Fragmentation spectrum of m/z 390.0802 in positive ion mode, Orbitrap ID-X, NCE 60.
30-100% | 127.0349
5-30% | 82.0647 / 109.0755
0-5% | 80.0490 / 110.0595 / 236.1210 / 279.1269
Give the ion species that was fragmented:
[M+H]+
State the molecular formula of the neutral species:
C19H14ClF2N3O2
Fragment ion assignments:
127.0349 C7H5F2+, 82.0647 C5H8N+
What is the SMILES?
O=C1CC(c2nc(-c3ccccc3Cl)no2)CN1Cc1ccc(F)cc1F
